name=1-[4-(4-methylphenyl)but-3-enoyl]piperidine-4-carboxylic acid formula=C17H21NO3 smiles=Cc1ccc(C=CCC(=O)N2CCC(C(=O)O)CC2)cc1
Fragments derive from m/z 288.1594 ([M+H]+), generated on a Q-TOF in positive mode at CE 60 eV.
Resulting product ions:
strong (>30%): 91.0547 115.0546 116.0623 131.0860
medium (5-30%): 77.0384 82.0654 84.0811 94.0656 103.0547 105.0702 112.0757 128.0625 129.0705 144.0574
weak (<5%): 67.0545 80.0495 89.0388 110.0601 127.0552 130.0871
